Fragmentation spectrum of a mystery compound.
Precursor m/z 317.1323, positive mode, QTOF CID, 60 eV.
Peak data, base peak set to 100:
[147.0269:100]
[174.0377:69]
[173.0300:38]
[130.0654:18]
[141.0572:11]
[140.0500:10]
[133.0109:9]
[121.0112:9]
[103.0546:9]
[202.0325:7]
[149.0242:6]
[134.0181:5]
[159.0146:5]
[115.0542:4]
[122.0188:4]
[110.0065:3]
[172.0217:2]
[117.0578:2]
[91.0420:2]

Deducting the [M+H]+ adduct from the precursor gives 317.1323 - 1.0073 = 316.1250 Da.
Only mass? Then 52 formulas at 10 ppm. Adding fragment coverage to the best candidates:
C8H22FN6O2PS +1.2 ppm, 87%
C11H19F3N2O5 +1.3 ppm, 80%
C17H20N2O2S +1.5 ppm, 98%
C14H18F2N2O4 +4.9 ppm, 93%
C10H17FN8OS +6.4 ppm, 96%
Fragment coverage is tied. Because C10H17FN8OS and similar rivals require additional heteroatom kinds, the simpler C17H20N2O2S is chosen (+1.5 ppm; RDBE 9).
Consistent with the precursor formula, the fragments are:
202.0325 C11H8NOS+, loss of C6H13NO
174.0377 C10H8NS+, loss of C7H13NO2
173.0300 C10H7NS+, loss of C7H14NO2
159.0146 C9H5NS+, loss of C8H16NO2
Suggested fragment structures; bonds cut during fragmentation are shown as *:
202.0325 *C(=O)c1ccc(-c2cccs2)nc1C
174.0377 *c1ccc(-c2cccs2)nc1C
173.0300 *c1ccc(-c2cccs2)nc1C
159.0146 *c1ccc(-c2cccs2)nc1*
Our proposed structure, Cc1nc(-c2cccs2)ccc1C(=O)N(C)CC(O)C1CC1, matches the formula C17H20N2O2S.
